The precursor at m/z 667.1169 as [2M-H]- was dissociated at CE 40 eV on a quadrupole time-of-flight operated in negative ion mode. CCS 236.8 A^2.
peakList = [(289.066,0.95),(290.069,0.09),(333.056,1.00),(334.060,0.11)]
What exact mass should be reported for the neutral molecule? 334.0623. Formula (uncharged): C15H14N2O5S.
